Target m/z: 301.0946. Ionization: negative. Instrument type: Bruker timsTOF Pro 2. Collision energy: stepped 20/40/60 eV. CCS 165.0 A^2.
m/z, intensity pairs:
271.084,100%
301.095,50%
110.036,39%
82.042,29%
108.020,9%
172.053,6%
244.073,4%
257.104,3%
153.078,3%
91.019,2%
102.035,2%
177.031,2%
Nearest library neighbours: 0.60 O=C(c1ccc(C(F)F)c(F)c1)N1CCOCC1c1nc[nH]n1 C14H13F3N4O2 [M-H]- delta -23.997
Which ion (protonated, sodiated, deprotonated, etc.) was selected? [M-H]-
Molecular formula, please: C14H14N4O4
Best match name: 4-(1,3-dioxaindane-4-carbonyl)-3-(1H-1,2,4-triazol-3-yl)morpholine
Structure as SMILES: O=C(c1cccc2c1OCO2)N1CCOCC1c1nc[nH]n1
